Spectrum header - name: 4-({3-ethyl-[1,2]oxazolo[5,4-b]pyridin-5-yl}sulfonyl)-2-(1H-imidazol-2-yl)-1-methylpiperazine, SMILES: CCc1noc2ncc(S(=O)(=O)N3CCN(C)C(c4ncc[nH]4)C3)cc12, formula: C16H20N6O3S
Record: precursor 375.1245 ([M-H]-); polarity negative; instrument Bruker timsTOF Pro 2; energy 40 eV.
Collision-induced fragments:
118.017|100%; 147.056|96%; 181.979|72%; 122.073|68%; 209.997|63%; 211.018|52%; 226.028|40%; 120.045|32%; 107.050|32%; 94.030|30%; 142.041|25%; 146.048|21%
